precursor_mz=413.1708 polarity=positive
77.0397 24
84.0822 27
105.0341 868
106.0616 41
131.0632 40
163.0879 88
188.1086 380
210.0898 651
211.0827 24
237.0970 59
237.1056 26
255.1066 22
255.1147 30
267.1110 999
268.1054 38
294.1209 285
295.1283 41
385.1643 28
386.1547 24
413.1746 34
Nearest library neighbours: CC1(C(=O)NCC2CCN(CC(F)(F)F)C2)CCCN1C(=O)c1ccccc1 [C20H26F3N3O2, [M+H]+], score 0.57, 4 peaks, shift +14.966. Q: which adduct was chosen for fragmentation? [M+Na]+. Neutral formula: C21H22N6O2. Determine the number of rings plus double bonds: 14. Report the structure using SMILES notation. CC1(C(=O)NCc2nnnn2-c2ccccc2)CCCN1C(=O)c1ccccc1. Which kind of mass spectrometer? Bruker timsTOF Pro 2. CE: 40 eV. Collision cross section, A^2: 200.5.
